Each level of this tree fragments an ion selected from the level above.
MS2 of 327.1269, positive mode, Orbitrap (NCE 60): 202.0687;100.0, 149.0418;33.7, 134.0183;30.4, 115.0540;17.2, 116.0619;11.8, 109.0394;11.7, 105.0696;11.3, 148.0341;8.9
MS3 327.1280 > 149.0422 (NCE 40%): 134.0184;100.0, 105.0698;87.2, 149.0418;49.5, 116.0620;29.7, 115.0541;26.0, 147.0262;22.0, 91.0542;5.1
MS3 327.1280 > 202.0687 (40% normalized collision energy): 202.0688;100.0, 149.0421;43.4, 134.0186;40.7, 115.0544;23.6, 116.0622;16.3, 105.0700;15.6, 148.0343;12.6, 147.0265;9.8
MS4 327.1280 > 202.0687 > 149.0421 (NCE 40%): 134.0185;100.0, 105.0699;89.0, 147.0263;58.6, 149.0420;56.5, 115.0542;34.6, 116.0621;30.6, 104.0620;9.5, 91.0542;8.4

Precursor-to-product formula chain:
C17H19N4OS+ -(C5H7N3O)-> C12H12NS+ -(C3H3N)-> C9H9S+
{"adduct": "[M+H]+", "formula": "C17H18N4OS", "smiles": "Cc1sc(CCNC(=O)c2ccnn2C)nc1-c1ccccc1"}
